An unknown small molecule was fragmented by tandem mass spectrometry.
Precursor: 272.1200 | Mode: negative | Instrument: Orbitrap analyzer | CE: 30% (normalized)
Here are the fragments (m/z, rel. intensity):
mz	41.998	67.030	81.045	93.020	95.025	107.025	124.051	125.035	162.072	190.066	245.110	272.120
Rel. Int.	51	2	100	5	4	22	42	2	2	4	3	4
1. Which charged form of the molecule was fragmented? [M-H]-
2. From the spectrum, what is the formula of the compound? C15H16FN3O
3. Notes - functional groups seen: amide; benzene ring; pyrazole; aryl fluoride
4. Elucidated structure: CC1(c2ccc(F)cc2)CC1NC(=O)Cc1ccn[nH]1
5. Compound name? N-[2-(4-fluorophenyl)-2-methylcyclopropyl]-2-(1H-pyrazol-5-yl)acetamide
